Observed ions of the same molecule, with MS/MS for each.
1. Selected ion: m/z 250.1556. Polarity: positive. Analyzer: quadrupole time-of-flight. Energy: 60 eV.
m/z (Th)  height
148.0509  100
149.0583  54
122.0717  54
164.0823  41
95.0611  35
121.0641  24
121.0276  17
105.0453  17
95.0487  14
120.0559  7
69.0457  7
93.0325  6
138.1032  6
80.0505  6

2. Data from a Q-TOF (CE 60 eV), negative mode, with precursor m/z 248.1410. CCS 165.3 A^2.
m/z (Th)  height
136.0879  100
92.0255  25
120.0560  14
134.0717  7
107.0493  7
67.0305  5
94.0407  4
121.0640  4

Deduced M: 249.1483 from 250.1556 as [M+H]+, 249.1483 from 248.1410 as [M-H]-.
formula	C13H19N3O2
fragments	from the [M-H]- precursor, 136.0879 C7H10N3-, 134.0717 C7H8N3-, 120.0560 C6H6N3-, 94.0407 C4H4N3-, 92.0255 C4H2N3-
smiles	CC(C)c1nccc(NC2CCCC2C(=O)O)n1
